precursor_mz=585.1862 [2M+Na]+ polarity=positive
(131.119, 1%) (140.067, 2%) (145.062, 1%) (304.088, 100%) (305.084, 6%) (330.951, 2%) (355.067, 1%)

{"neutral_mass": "281.0976", "formula": "C13H13F2N3O2", "smiles": "Cc1nnc(N2CC(O)CC2c2cc(F)ccc2F)o1", "instrument": "Bruker timsTOF Pro 2", "collision_energy": "stepped 20/40/60 eV", "ccs": "227.2"}
